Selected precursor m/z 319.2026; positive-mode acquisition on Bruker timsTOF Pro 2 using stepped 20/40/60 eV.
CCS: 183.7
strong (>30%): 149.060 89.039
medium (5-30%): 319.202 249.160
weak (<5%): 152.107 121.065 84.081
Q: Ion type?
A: [M+H]+
Q: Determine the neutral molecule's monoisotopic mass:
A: 318.1943
Q: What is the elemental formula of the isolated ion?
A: C18H27N2O3+
Q: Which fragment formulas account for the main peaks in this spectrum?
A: 249.160 C14H21N2O2+; 149.060 C9H9O2+; 121.065 C8H9O+; 89.039 C7H5+; 84.081 C5H10N+
Q: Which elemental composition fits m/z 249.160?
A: C14H21N2O2+
Q: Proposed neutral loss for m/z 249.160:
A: C4H6O
Q: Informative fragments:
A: 84.081 = tetrahydropyridinium (piperidine type)
Q: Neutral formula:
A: C18H26N2O3
Q: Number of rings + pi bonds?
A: 7
Q: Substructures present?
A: amide; methoxy; benzene ring; piperidine
Q: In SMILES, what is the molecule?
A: CC(C)C(=O)N1CCC(NC(=O)c2ccc(COC)cc2)CC1
Q: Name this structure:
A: 4-(methoxymethyl)-N-[1-(2-methylpropanoyl)piperidin-4-yl]benzamide
